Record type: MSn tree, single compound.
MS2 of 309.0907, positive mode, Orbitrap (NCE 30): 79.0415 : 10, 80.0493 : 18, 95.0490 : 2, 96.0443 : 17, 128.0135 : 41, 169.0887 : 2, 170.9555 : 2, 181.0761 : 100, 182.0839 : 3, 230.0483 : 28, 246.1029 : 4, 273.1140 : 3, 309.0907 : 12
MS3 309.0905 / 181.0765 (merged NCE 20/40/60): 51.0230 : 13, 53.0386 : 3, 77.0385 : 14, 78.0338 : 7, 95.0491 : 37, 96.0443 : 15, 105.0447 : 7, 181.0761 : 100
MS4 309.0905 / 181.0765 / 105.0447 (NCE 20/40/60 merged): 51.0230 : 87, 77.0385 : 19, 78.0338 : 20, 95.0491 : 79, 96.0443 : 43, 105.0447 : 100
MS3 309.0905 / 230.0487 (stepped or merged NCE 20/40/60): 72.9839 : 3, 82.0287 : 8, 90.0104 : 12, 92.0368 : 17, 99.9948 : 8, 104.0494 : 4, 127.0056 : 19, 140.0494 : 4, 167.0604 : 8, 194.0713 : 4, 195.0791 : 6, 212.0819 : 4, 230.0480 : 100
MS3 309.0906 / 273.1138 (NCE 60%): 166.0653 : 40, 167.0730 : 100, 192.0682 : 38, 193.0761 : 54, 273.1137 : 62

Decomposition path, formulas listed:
C17H14ClN4+, minus C5H5ClN2 gives C12H9N2+, minus C6H4 gives C6H5N2+
C17H14ClN4+, minus C5H5N gives C12H9ClN3+
C17H14ClN4+, minus ClH gives C17H13N4+
Adduct: [M+H]+
Formula: C17H13ClN4
Smiles: Clc1ccc(NN=C(c2ccccc2)c2ccccn2)nc1
Name: JIB 04
